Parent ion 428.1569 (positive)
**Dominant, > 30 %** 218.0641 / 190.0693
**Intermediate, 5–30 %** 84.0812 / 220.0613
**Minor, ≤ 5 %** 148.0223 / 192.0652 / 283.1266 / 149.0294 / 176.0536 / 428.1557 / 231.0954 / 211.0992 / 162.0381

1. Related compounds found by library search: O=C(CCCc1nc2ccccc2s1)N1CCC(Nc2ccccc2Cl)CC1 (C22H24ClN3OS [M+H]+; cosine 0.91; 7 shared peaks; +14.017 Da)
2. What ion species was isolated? [M+H]+
3. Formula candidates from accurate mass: C11H29ClF2N7O2PS (-0.3 ppm), C16H30Cl2F3NO4 (-1.8 ppm), C23H26ClN3OS (+2.6 ppm); 177 CHNOPSFCl formulas within 10 ppm
4. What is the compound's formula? C23H26ClN3OS
5. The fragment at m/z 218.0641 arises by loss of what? C11H15ClN2
6. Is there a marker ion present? 84.0812 = tetrahydropyridinium (piperidine type)
7. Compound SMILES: O=C(CCCCc1nc2ccccc2s1)N1CCC(Nc2ccccc2Cl)CC1
8. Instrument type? Bruker timsTOF Pro 2
9. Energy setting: 40 eV
10. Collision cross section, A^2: 209.3
